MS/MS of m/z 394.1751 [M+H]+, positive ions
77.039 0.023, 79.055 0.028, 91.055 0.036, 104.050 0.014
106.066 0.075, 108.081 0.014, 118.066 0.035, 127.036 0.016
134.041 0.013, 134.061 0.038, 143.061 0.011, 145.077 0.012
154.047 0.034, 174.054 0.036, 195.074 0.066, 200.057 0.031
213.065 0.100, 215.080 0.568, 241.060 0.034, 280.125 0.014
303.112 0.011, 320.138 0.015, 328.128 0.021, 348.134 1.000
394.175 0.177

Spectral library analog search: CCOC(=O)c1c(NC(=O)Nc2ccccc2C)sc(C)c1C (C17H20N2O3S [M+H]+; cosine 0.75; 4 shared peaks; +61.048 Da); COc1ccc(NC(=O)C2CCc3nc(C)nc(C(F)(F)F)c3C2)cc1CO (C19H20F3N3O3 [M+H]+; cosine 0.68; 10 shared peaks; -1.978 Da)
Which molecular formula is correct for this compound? C20H22F3N3O2
What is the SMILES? CCOCc1cccc(NC(=O)C2CCc3nc(C)nc(C(F)(F)F)c3C2)c1
Which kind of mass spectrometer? Bruker timsTOF Pro 2
Collision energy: 20/40/60 eV combined
CCS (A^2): 196.5
